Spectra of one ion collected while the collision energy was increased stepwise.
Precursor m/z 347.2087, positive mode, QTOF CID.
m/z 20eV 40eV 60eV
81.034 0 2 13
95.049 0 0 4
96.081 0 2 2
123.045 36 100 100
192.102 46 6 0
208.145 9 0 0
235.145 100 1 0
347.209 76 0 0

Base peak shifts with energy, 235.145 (C13H19N2O2+) first, then 123.045 (C7H7O2+) at the top of the ramp.
The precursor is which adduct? [M+H]+
Which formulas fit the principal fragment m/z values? 235.145 C13H19N2O2+; 192.102 C11H14NO2+; 123.045 C7H7O2+; 81.034 C5H5O+
Formula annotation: C18H26N4O3
SMILES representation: Cc1cc(C(=O)NC2CCN(Cc3noc(C(C)C)n3)CC2)c(C)o1
